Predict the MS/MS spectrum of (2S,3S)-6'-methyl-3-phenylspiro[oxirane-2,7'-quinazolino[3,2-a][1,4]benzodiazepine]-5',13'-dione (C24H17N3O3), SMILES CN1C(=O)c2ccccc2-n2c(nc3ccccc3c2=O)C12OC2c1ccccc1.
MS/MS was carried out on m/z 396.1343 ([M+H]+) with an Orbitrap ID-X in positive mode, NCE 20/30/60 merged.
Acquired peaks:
mz	norm. int.
79.054	0.07
91.054	0.06
95.049	0.08
105.033	0.33
107.049	0.08
148.076	0.12
233.071	0.38
249.066	0.22
310.110	0.13
311.118	0.37
339.113	1.00
396.134	0.21
